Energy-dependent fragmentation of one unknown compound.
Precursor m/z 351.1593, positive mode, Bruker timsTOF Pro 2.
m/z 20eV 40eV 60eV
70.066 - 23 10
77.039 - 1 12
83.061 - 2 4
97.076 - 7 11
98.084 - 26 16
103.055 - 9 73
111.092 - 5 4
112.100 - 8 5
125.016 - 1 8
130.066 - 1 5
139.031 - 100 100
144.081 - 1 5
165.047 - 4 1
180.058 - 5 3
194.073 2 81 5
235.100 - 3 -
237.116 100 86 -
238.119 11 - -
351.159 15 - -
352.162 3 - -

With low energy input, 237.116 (C13H18ClN2+) is the prominent product ion; with high energy input, 139.031 (C8H8Cl+) is.
ADDUCT	[M+H]+
FORMULA	C17H23ClN4O2
SMILES	Clc1ccc(CCN2CCN(Cc3nc(COC)no3)CC2)cc1
